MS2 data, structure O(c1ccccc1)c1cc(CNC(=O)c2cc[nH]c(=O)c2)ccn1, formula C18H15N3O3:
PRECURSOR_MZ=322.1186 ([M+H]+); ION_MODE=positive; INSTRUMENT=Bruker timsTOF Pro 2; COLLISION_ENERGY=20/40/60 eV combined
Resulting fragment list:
66.0338 4
77.0384 3
94.0289 16
122.0237 26
129.0697 3
156.0810 18
172.0760 5
184.0753 5
185.0831 7
199.0873 7
200.0917 4
322.1190 100
